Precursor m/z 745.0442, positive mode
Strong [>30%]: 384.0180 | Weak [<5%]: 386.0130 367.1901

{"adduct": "[2M+Na]+", "formula": "C16H12ClN3O3S", "fragments": "384.0180 C16H12ClN3NaO3S+", "instrument": "Bruker timsTOF Pro 2", "collision_energy": "20 eV", "ccs": "269.2"}
